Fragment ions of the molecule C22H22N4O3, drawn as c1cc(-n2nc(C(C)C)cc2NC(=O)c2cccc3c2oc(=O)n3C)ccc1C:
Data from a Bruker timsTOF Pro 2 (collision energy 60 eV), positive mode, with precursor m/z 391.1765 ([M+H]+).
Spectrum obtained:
65.0389(6) 92.0502(8)[C6H6N+] 93.0340(5) 120.0452(98)[C7H6NO+] 148.0400(23)[C8H6NO2+] 176.0350(100)[C9H6NO3+]
CCS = 194.8
